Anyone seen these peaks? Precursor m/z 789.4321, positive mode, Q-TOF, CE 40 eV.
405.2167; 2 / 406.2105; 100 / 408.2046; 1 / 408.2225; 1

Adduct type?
[2M+Na]+
What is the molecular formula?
C22H29N3O3
Number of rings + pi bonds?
10
